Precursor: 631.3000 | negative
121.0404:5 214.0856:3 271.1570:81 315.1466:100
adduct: [2M-H]-
neutral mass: 316.1535
formula: C16H20N4O3
fragments: 315.1466 C16H19N4O3-, 271.1570 C15H19N4O-, 121.0404 C6H5N2O-
smiles: Cn1cc(C(NC(=O)c2cccc(C(=O)O)n2)C(C)(C)C)cn1
name: 6-{[2,2-dimethyl-1-(1-methyl-1H-pyrazol-4-yl)propyl]carbamoyl}pyridine-2-carboxylic acid
instrument: Bruker timsTOF Pro 2
collision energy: 20/40/60 eV combined
ccs: 245.5
